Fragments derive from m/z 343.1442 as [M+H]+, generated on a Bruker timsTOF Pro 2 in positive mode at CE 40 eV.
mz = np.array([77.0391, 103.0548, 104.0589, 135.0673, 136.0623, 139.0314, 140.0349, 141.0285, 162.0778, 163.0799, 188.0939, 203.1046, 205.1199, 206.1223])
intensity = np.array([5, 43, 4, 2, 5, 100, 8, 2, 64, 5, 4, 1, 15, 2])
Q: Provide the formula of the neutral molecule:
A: C17H19ClN6
Q: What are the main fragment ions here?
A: 205.1199 C9H13N6+; 162.0778 C7H8N5+; 139.0314 C8H8Cl+; 136.0623 C5H6N5+; 103.0548 C8H7+
Q: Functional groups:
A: tertiary amine; benzene ring; piperazine; imidazole; pyrimidine; aryl chloride
Q: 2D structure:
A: c1(N2CCN(C(C)c3ccccc3Cl)CC2)ncnc2nc[nH]c12
